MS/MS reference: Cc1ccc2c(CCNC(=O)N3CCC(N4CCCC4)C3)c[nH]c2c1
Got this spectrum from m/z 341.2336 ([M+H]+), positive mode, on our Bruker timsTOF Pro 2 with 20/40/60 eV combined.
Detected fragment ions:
strong (>30%): 139.0871 158.0968 341.2342
medium (5-30%): 70.0655 84.0812 96.0813 98.0970 113.1078 124.1125 141.1392 143.0734 167.1184
weak (<5%): 82.0654 115.1236 141.1018 201.1022
CCS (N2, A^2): 173.4
